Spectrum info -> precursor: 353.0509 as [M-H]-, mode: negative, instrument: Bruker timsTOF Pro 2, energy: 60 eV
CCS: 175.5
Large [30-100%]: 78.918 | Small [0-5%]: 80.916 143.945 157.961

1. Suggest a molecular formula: C15H19BrN2O3
2. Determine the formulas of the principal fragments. 157.961 C5H5BrN-; 143.945 C4H3BrN-; 78.918 Br-
3. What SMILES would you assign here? Cn1cc(Br)cc1C(=O)N1C(C(=O)O)CC2CCCCC21
